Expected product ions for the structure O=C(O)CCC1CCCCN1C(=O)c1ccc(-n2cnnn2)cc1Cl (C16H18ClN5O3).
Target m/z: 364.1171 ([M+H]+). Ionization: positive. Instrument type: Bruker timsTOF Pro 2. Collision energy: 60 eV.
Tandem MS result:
strong (>30%): 179.002 123.996
medium (5-30%): 151.007 140.108 96.984
weak (<5%): 116.038
